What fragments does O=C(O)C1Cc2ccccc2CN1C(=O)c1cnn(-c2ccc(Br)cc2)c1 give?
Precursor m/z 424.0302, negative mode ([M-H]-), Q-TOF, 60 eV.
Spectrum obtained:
peak_mz|Relative
78.9191|100
169.9603|5
193.9604|7
209.0714|3
218.9561|6
220.9737|8
221.9541|3
246.9514|10
CCS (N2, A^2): 196.4
